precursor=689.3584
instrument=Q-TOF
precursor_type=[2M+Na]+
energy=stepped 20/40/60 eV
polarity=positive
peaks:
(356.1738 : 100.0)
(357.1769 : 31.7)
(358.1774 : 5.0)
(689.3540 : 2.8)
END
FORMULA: C21H23N3O
